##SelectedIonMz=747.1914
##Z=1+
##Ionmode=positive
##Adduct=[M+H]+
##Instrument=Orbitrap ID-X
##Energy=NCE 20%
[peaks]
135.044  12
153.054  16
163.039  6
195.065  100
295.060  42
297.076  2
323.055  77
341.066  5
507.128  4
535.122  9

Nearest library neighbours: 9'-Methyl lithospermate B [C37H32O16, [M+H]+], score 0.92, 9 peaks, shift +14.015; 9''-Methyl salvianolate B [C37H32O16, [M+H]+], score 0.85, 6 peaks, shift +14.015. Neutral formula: C38H34O16. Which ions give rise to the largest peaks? 323.055 C18H11O6+, 295.060 C17H11O5+, 195.065 C10H11O4+, 153.054 C8H9O3+, 135.044 C8H7O2+. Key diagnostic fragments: 163.039 = caffeoyl acylium. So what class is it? Phenylpropanoids and polyketides > 2-arylbenzofuran flavonoids. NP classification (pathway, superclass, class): Shikimates and Phenylpropanoids; Lignans. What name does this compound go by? Dimethyl lithospermate B. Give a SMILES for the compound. C(=O)(OC(Cc1ccc(O)c(O)c1)C(=O)OC)C1c2c(C=CC(=O)OC(Cc3ccc(O)c(O)c3)C(=O)OC)ccc(O)c2OC1c1ccc(O)c(O)c1.
